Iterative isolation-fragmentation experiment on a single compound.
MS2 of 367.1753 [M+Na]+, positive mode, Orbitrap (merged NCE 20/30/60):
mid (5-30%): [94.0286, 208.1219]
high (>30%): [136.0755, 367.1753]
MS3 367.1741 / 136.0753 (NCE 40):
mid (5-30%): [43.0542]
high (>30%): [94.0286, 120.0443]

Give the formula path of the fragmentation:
C18H24N4NaO3+, minus C10H14N3NaO2 gives C8H10NO+
Q: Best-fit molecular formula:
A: C18H24N4O3
Q: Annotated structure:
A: CCCn1cccc1C(=O)N1CCC2CCC21c1nnc(COC)o1
